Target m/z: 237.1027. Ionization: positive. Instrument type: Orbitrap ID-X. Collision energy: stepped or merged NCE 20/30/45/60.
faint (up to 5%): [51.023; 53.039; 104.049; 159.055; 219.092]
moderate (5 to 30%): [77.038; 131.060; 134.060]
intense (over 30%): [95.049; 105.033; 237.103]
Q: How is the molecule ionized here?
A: [M+H]+
Q: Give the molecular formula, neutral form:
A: C15H12N2O
Q: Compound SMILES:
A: O=C(Nc1ccc2[nH]ccc2c1)c1ccccc1
Q: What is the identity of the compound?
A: N-(1H-indol-5-yl)benzamide
